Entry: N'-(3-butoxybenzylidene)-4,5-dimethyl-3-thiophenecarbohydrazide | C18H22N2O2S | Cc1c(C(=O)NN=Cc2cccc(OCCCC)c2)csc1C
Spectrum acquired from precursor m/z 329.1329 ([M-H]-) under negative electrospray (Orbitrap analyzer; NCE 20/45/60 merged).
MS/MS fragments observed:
INTENSE (>30%) at m/z 329.133 [C18H21N2O2S-].
MODERATE (5-30%) at m/z 41.998 [CNO-] 118.030 [C7H4NO-] 136.022 [C7H6NS-] 179.028 [C8H7N2OS-].
FAINT (<5%) at m/z 81.976 111.027 [C6H7S-] 154.032 [C7H8NOS-] 243.048 271.054 [C14H11N2O2S-] 301.126.
